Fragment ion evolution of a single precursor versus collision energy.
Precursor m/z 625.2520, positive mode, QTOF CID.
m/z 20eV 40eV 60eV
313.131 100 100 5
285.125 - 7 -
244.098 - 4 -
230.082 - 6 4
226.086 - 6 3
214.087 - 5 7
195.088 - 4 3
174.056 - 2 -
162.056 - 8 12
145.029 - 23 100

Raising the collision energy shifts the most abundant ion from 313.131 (C16H17N4O3+) to 145.029 (C9H5O2+).
Ion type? [2M+H]+
Fragment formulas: 313.131 C16H17N4O3+, 162.056 C9H8NO2+, 145.029 C9H5O2+
Provide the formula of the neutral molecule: C16H16N4O3
SMILES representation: O=C(c1cc2ccccc2o1)N1CCC(O)(Cn2ccnn2)C1
